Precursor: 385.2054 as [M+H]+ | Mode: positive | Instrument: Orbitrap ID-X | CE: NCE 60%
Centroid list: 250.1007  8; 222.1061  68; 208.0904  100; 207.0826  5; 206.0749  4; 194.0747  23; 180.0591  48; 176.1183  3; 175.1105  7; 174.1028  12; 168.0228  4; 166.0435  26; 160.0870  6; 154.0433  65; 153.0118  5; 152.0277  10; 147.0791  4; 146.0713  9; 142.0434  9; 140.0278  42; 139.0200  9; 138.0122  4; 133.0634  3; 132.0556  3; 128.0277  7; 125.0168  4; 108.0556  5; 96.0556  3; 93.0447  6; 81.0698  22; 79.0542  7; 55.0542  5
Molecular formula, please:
C21H28N4OS
Structural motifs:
amide, aniline nitrogen, thioether, benzene ring, piperidine
Tentative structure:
CCc1cccc(C)c1NC(=O)CSc1nccnc1N1CCCC(C)C1
